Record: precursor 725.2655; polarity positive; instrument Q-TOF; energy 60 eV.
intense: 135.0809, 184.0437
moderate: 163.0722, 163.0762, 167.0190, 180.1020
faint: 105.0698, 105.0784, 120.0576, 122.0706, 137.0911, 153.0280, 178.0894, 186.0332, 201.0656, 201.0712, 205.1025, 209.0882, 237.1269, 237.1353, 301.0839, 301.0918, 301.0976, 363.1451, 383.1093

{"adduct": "[2M+H]+", "formula": "C18H22N2O4S", "precursor_ion": "C36H45N4O8S2+", "fragments": "184.0437 C8H10NO2S+; 180.1020 C10H14NO2+; 163.0762 C10H11O2+; 135.0809 C9H11O+", "groups": "amide; methoxy; sulfonamide; benzene ring", "smiles": "COc1cc(CC(=O)NC(C)c2cccc(S(N)(=O)=O)c2)ccc1C"}
